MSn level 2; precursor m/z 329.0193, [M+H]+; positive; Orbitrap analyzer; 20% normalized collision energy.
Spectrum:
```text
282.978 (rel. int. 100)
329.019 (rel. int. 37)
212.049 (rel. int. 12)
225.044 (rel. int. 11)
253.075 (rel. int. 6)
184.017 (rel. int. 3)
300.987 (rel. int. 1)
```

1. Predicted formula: C11H12N4O2S3
2. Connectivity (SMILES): CCOC(=O)c1cnc(SC)nc1Sc1nnc(C)s1
